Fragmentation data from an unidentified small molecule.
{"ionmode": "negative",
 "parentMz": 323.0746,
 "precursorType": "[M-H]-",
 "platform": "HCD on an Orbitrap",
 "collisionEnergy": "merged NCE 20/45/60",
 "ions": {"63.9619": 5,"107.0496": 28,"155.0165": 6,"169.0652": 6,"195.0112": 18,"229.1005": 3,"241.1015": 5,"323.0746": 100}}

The [M-H]- assignment implies a neutral mass of 323.0746 + 1.0073 = 324.0819 Da.
Got 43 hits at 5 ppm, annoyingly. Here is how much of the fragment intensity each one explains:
C19H16O3S -0.4 ppm, 100%
C10H18FN4O3PS -0.8 ppm, 100%
C9H14F2N6O3S +0.8 ppm, 100%
C11H18ClFN4O2S -1.3 ppm, 93%
C16H17FO4S -4.0 ppm, 95%
Coverage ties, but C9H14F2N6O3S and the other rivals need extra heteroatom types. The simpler C19H16O3S is right (-0.4 ppm; RDBE 12).
My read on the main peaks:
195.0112 C9H7O3S-, loss of C10H8
169.0652 C12H9O-, loss of C7H6O2S
155.0165 C7H7O2S-, loss of C12H8O
63.9619 O2S-, loss of C19H15O
Explained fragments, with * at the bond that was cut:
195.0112 *C(=O)CS(=O)(=O)c1ccc(C)cc1
169.0652 *CC(=O)c1ccc2ccccc2c1
155.0165 *S(=O)(=O)c1ccc(C)cc1
Spectrum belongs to 1-(2-Naphthyl)-2-tosylethanone (C19H16O3S); structure given as Cc1ccc(S(=O)(=O)CC(=O)c2ccc3ccccc3c2)cc1.
